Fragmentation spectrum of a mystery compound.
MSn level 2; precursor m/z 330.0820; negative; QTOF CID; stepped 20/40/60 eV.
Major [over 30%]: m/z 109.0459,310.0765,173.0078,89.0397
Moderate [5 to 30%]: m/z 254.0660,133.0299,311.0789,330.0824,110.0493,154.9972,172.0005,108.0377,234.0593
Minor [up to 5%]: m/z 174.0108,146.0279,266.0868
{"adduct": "[M-H]-", "formula": "C14H18FNO5S", "smiles": "COCC1(C(=O)O)CCCN1S(=O)(=O)c1cccc(C)c1F", "name": "1-(2-fluoro-3-methylbenzenesulfonyl)-2-(methoxymethyl)pyrrolidine-2-carboxylic acid"}
